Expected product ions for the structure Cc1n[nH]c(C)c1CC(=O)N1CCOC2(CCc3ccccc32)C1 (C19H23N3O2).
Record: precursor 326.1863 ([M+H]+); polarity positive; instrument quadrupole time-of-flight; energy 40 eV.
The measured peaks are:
|Product m/z|Relative|
|---|---|
|68.0492|2|
|109.0764|100|
|127.0548|3|
|128.0625|9|
|129.0705|54|
|137.0715|10|
|145.0889|4|
|155.0822|2|
|190.1233|17|
|198.1250|2|
|326.1860|11|
